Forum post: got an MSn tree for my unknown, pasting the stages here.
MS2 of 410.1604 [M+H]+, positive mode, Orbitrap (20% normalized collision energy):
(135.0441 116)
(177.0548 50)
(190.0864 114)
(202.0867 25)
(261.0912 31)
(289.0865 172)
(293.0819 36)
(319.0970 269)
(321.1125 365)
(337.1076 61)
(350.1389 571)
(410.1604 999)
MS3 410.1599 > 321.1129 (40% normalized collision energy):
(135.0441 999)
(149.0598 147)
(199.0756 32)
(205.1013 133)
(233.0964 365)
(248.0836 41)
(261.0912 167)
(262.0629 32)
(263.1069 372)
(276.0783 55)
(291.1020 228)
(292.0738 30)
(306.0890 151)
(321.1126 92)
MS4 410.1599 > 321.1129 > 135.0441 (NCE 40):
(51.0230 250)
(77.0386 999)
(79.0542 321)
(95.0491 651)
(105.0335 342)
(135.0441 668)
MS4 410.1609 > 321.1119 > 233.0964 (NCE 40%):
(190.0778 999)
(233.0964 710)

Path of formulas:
C23H24NO6+ -(C3H7NO2)-> C20H17O4+ -(C12H10O2)-> C8H7O2+
Q: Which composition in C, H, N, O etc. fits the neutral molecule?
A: C23H23NO6
Q: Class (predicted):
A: Benzophenanthridine alkaloids / Hexahydrobenzophenanthridine alkaloids
Q: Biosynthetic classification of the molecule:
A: Alkaloids; Tyrosine alkaloids; Isoquinoline alkaloids
Q: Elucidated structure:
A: CC(=O)OC1Cc2cc3c(cc2C2N(C)Cc4c(ccc5c4OCO5)C12C)OCO3
Q: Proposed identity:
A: Acetylcorynoline
Q: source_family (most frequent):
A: Papaveraceae
